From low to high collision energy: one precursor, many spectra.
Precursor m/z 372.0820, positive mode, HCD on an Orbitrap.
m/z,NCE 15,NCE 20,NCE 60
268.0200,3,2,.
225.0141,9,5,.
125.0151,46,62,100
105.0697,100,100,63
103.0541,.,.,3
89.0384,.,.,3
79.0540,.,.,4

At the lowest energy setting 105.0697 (C8H9+) is the base peak; at the highest, 125.0151 (C7H6Cl+) is.
Precursor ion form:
[M+H]+
Major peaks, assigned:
125.0151 C7H6Cl+, 105.0697 C8H9+
Q: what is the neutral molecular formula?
C20H18ClNO2S
Identify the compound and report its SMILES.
CC(NC(=O)c1sccc1OCc1ccc(Cl)cc1)c1ccccc1
